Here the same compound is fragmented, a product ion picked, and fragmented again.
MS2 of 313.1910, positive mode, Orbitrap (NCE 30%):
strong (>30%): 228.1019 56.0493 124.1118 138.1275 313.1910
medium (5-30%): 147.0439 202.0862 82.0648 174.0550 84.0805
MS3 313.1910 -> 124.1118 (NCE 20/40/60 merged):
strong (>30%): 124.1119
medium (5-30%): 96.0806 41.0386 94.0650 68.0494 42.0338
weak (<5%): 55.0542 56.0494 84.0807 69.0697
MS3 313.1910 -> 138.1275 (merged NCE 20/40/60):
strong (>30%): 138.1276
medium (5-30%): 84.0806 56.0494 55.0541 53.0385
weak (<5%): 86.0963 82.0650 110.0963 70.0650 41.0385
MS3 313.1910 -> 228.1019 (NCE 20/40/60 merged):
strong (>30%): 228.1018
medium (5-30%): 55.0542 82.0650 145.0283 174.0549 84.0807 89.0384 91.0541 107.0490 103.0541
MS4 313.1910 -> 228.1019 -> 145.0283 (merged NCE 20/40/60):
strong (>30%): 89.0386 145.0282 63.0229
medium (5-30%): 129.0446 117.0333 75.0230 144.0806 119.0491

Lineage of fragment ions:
C19H25N2O2+ -(C11H11NO2)-> C8H14N+
C19H25N2O2+ -(C10H9NO2)-> C9H16N+
C19H25N2O2+ -(C5H11N)-> C14H14NO2+ -(C5H9N)-> C9H5O2+
- How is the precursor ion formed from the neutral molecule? [M+H]+
- Based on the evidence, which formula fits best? C19H24N2O2
- Give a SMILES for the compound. O=c1cc(N2CCC(N3CCCCC3)CC2)c2ccccc2o1
